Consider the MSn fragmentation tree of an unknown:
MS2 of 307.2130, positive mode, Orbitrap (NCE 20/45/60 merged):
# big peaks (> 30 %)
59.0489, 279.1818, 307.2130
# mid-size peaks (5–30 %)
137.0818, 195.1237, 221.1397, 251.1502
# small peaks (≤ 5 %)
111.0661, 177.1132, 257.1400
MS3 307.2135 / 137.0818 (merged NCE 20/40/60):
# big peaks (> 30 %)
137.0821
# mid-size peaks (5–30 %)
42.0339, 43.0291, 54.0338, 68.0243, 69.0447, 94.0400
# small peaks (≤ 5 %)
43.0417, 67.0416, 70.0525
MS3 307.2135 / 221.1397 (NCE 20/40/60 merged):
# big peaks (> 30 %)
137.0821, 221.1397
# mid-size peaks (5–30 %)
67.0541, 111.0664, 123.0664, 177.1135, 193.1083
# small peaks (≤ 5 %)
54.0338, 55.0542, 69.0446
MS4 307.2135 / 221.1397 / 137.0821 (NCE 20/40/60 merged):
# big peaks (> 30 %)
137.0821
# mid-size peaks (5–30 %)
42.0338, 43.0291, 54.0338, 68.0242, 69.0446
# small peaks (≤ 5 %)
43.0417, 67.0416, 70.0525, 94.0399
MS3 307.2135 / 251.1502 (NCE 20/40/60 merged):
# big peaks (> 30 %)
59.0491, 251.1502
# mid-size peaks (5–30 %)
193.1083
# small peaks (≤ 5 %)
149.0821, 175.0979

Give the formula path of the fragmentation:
C16H27N4O2+, minus C10H18O2 gives C6H9N4+
C16H27N4O2+, minus C5H10O gives C11H17N4O+, minus C5H8O gives C6H9N4+
C16H27N4O2+, minus C4H8 gives C12H19N4O2+
1. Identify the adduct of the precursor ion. [M+H]+
2. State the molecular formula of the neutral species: C16H26N4O2
3. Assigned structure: COCCn1c(C2CCC2)nnc1N1CCOC2(CCC2)C1
